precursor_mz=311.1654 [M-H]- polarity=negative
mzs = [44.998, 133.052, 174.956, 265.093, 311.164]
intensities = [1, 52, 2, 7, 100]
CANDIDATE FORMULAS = C20H24O3 (+0.4 ppm), C18H26F2S (+1.1 ppm), C12H28N2O5S (+2.5 ppm), C17H25FO4 (-3.2 ppm); 14 CHNOPSFCl formulas within 5 ppm
FORMULA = C20H24O3
CLASS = Lipids and lipid-like molecules > Steroids and steroid derivatives > Oxosteroids
NP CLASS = Terpenoids / Diterpenoids
GROUPS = lactone, phenol, benzene ring
SMILES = C1Cc2c(ccc(C(C)C)c2O)C2(C)CCC3=C(COC3=O)C12
NAME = Triptophenolide
INSTRUMENT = Orbitrap ID-X
COLLISION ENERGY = 20% (normalized)
